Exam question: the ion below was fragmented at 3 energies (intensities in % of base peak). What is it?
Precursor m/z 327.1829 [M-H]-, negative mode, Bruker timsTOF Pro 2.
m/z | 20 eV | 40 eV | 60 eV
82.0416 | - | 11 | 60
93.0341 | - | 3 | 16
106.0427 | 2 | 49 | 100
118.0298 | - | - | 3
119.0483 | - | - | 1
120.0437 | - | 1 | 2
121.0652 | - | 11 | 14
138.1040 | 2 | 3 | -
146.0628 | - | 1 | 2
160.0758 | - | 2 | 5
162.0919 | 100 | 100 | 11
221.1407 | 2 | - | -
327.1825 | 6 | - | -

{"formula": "C18H24N4O2", "smiles": "CC1COc2ccccc2CN1C(=O)Nc1ccnn1C(C)(C)C"}
